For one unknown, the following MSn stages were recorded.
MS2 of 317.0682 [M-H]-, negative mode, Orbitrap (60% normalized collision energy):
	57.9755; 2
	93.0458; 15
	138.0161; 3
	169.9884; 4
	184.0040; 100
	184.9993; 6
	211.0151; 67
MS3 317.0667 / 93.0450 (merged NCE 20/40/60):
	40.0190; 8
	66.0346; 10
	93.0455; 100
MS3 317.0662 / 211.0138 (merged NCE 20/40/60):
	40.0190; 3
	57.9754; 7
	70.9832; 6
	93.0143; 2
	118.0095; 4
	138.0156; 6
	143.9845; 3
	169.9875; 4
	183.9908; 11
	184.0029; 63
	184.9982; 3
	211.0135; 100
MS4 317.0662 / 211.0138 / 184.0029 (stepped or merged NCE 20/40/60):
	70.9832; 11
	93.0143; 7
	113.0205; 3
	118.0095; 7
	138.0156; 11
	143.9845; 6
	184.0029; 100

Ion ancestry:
C15H11F2N4S-, minus C10H6F2N2S gives C5H5N2-
C15H11F2N4S-, minus C6H6N2 gives C9H5F2N2S-, minus CHN gives C8H4F2NS-
1. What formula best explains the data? C15H12F2N4S
2. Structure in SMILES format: Fc1cc(F)c2nc(NC3CN(c4ccccn4)C3)sc2c1
3. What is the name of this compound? 4,6-difluoro-N-[1-(pyridin-2-yl)azetidin-3-yl]-1,3-benzothiazol-2-amine
